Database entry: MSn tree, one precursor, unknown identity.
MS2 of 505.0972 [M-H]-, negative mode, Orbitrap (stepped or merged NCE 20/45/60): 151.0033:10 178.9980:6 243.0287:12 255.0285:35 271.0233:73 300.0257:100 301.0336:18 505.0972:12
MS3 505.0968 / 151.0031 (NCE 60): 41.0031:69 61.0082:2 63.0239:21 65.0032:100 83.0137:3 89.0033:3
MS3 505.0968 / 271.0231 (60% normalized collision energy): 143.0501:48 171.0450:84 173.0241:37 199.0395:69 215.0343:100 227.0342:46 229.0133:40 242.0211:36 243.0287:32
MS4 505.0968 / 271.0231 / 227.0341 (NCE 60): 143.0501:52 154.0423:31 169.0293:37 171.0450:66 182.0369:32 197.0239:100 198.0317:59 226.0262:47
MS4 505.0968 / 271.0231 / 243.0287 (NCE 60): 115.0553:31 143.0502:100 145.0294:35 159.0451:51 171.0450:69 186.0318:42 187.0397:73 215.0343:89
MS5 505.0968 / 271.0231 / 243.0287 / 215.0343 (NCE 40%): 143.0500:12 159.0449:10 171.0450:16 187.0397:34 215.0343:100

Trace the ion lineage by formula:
C23H21O13-, minus C16H18O9 gives C7H3O4-
C23H21O13-, minus C9H14O7 gives C14H7O6-, minus CO2 gives C13H7O4-
C23H21O13-, minus C9H14O7 gives C14H7O6-, minus CO gives C13H7O5-, minus CO gives C12H7O4-
{"formula": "C23H22O13", "class": "Flavonoid glycosides", "smiles": "CC(=O)OCC1OC(Oc2c(-c3ccc(O)c(O)c3)oc3cc(O)cc(O)c3c2=O)C(O)C(O)C1O"}
